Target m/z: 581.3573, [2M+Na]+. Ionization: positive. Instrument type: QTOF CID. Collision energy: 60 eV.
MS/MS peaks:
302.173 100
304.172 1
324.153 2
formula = C16H25NO3
